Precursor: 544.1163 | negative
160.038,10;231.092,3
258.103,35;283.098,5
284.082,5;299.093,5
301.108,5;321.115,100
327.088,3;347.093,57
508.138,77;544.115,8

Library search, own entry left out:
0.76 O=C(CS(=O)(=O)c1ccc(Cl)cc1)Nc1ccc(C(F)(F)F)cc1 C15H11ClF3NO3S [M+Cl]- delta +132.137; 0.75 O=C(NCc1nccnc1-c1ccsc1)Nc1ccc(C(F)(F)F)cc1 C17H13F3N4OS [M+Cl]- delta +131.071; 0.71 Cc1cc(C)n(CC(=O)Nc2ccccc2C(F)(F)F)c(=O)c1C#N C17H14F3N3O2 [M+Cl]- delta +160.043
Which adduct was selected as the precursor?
[M+Cl]-
Composition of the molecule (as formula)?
C26H19F4N5O2
Best-matching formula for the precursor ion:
C26H19ClF4N5O2-
Note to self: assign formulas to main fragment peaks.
508.138 C26H18F4N5O2-; 283.098 C18H11N4-; 160.038 C7H5F3N-
Degrees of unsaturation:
18
Notes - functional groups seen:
lactam, urea, benzene ring, imidazole, trifluoromethyl, aryl fluoride
Annotation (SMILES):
Fc1cc(NC(=O)Nc2cccc(C(F)(F)F)c2)ccc1-c1ccc(-c2ncc(C)[nH]2)c2c1CNC2=O
Instrument:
Orbitrap ID-X
Collision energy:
NCE 15/20/60 merged
